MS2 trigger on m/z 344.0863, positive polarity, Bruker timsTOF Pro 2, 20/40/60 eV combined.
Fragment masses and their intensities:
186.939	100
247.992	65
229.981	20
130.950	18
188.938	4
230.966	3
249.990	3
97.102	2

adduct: [M+H]+
neutral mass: 343.0783
precursor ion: C15H23BrNO3+
fragments: 247.992 C8H11BrNO3+; 229.981 C8H9BrNO2+; 186.939 C6H4BrO2+; 130.950 C4H4Br+
formula: C15H22BrNO3
rdbe: 5
groups: amide, furan, aryl bromide
smiles: Cc1cc(Br)oc1C(=O)NCCOC1CCCCCC1
name: 5-bromo-N-[2-(cycloheptyloxy)ethyl]-3-methylfuran-2-carboxamide
